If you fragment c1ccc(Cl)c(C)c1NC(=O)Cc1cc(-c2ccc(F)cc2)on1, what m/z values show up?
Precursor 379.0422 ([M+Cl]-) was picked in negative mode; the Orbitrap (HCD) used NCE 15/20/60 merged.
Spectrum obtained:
m/z 44.998 22; 121.045 117; 146.041 31 [C9H5FN-]; 148.033 21; 148.056 68 [C9H7FN-]; 175.043 114; 176.051 195; 343.065 1000 [C18H13ClFN2O2-]; 379.041 23
